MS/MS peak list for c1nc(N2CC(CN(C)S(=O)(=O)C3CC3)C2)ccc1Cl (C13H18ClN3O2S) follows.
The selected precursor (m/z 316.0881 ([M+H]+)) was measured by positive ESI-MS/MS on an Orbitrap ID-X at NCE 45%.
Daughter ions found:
316.089   5 C13H19ClN3O2S+
168.045   8
167.037   100 C8H8ClN2+
153.021   33 C7H6ClN2+
152.026   6 C8H7ClN+
148.043   3 C5H10NO2S+
141.021   44 C6H6ClN2+
70.065   3 C4H8N+
